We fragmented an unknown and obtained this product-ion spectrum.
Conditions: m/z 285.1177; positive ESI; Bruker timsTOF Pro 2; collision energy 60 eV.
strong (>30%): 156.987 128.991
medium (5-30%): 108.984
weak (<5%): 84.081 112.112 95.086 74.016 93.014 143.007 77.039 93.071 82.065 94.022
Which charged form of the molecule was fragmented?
[M+H]+
Molecule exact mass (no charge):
284.1092
Parent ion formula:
C14H19ClFN2O+
MS2 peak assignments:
156.987 C7H3ClFO+; 128.991 C6H3ClF+; 108.984 C6H2Cl+
Deduce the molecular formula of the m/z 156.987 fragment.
C7H3ClFO+
What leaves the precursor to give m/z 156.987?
C7H16N2
Indicative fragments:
84.081 = tetrahydropyridinium (piperidine type)
Which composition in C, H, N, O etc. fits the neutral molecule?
C14H18ClFN2O
Index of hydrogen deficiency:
6
What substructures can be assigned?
amide; primary amine; benzene ring; piperidine; aryl fluoride; aryl chloride
SMILES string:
c1(Cl)ccc(C(=O)N2CCCCC2C(C)N)c(F)c1
